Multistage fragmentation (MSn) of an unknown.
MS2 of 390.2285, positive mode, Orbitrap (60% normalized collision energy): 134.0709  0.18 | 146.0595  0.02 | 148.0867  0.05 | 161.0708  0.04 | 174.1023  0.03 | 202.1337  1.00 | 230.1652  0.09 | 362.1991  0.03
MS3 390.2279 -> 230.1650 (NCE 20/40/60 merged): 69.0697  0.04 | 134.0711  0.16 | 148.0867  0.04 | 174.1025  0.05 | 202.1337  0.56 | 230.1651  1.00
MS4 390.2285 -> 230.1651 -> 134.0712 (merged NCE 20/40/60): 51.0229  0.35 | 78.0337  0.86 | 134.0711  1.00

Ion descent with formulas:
C23H28N5O+ -(C9H8N2O)-> C14H20N3+ -(C7H12)-> C7H8N3+
ADDUCT: [M+H]+
FORMULA: C23H27N5O
SMILES: Cc1nc2ccccc2c(=O)n1CC1CCN(c2cc(C3CCC3)ncn2)CC1
